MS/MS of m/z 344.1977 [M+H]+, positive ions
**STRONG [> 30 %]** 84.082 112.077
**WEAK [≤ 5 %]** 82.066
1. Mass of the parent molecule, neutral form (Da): 343.1896
2. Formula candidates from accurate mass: C14H28F3N3OS (-0.3 ppm), C19H25N3O3 (+2.4 ppm), C12H22FN9O2 (+6.9 ppm); 39 CHNOPSFCl formulas within 10 ppm
3. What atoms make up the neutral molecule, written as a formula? C19H25N3O3
4. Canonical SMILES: CCC(C)C(=O)N1CCCC(c2nc(-c3ccc(OC)cc3)no2)C1
5. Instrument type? Bruker timsTOF Pro 2
6. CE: 60 eV
7. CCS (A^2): 180.9
